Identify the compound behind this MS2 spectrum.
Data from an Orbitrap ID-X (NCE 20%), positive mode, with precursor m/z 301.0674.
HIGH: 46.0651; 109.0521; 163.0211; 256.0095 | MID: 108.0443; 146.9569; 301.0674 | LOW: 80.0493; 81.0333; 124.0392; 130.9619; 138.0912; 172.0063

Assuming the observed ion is [M+H]+, M is 301.0674 - 1.0073 = 300.0601 Da.
The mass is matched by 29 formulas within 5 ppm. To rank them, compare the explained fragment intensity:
C12H16N2O3S2 -0.4 ppm, 100%
C10H10F2N6OS -1.2 ppm, 95%
C12H8N6O4 -1.9 ppm, 95%
For C12H16N2O3S2, m/z 146.9569 corresponds to C4H3O2S2+; C12H8N6O4 offers no such fragment.
C12H16N2O3S2 is favoured by the fragmentation data (-0.4 ppm; RDBE 6).
Fragment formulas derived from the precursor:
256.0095 C10H10NO3S2+, loss of dimethylamine or ethylamine (C2H7N)
146.9569 C4H3O2S2+, loss of C8H14N2O
109.0521 C6H7NO+, loss of C6H10NO2S2
108.0443 C6H6NO+, loss of C6H11NO2S2
80.0493 C5H6N+, loss of C7H11NO3S2
46.0651 C2H8N+, loss of C10H9NO3S2
Substructure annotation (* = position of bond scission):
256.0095 *C(CNS(=O)(=O)c1cccs1)c1ccco1
146.9569 *S(=O)(=O)c1cccs1
Formula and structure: C12H16N2O3S2; CN(C)C(CNS(=O)(=O)c1cccs1)c1ccco1
